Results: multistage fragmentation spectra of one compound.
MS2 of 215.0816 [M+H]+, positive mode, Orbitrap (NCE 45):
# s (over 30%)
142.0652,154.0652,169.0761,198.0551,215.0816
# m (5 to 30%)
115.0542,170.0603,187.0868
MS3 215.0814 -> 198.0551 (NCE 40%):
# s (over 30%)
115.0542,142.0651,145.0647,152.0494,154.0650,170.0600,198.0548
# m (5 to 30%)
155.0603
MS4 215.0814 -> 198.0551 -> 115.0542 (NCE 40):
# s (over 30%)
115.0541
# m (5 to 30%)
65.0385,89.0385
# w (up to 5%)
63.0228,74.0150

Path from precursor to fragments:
C12H11N2O2+ -(H3N)-> C12H8NO2+
Determine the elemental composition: C12H10N2O2. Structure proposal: Nc1ncc(C(=O)O)cc1-c1ccccc1.
